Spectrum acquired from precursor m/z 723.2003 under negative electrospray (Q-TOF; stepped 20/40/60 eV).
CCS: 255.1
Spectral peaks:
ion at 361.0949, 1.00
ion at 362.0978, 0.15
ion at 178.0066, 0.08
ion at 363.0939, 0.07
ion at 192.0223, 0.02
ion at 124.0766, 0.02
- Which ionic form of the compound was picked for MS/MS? [2M-H]-
- Formula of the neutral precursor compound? C18H19ClN2O4
- Determine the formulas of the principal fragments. 178.0066 C9H5ClNO-
- Unsaturation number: 10
- Which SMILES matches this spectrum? c1cc(Cl)c2cccnc2c1OCC(=O)NC1CCC(C(=O)O)CC1
- Which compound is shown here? 4-{2-[(5-chloroquinolin-8-yl)oxy]acetamido}cyclohexane-1-carboxylic acid
